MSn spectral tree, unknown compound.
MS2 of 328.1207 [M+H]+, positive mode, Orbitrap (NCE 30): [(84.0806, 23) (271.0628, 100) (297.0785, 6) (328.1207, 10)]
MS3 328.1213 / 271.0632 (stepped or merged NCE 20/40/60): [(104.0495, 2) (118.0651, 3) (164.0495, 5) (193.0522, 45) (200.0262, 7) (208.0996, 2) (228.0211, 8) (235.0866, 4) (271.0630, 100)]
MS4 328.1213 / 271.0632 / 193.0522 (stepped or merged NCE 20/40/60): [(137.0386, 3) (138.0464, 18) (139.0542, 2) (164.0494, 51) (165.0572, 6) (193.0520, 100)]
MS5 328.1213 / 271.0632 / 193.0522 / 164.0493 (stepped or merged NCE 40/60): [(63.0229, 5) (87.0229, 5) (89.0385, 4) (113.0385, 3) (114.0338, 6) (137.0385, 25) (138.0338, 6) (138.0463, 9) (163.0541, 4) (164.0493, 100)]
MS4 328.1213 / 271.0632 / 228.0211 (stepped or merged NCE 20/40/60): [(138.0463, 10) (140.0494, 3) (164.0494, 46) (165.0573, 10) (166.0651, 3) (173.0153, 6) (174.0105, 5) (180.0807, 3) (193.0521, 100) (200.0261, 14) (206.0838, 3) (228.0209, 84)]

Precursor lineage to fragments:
C18H19ClN3O+, minus C3H7N gives C15H12ClN2O+, minus C5H2O gives C10H10ClN2+
C18H19ClN3O+, minus C3H7N gives C15H12ClN2O+, minus C2H5N gives C13H7ClNO+
{"formula": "C18H18ClN3O", "smiles": "CN1CCN(C2=Nc3ccccc3Oc3ccc(Cl)cc32)CC1", "name": "loxapine"}
